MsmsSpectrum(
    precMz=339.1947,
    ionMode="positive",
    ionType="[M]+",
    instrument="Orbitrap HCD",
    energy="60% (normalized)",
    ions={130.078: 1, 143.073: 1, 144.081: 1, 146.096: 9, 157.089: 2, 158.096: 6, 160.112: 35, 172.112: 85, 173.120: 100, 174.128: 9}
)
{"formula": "C20H25N3O2", "fragments": "174.128 C12H16N+; 173.120 C12H15N+; 172.112 C12H14N+; 160.112 C11H14N+; 158.096 C11H12N+; 146.096 C10H12N+", "smiles": "COc1ccccc1NC(=O)NCCc1ccc2c(c1)CCCN2C"}
